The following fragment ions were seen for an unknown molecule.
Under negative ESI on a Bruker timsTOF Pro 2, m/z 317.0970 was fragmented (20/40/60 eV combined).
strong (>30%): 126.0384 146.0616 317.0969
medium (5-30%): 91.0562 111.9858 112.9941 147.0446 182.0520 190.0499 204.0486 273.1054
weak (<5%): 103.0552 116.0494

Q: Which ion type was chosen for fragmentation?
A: [M-H]-
Q: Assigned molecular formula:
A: C16H18N2O3S
Q: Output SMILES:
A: CCCc1ncc(C(=O)NC(Cc2ccccc2)C(=O)O)s1
